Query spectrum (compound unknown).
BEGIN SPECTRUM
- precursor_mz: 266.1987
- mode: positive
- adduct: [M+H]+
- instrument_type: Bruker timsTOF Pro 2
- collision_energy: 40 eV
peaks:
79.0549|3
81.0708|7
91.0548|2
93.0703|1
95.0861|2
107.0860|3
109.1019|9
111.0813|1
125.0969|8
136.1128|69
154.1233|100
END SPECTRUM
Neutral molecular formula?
C13H23N5O
Canonical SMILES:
CC(C)n1nnnc1CN1CCC(O)C12CCCC2
